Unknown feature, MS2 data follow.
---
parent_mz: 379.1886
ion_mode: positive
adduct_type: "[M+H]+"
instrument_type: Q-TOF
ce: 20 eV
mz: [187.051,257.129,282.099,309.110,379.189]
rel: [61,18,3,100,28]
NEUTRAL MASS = 378.1804
FRAGMENTS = 309.110 C15H13N6O2+
FORMULA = C20H22N6O2
SMILES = Cn1cc(-c2noc(-c3cc(C4CC4)nc4onc(CC(C)(C)C)c34)n2)cn1
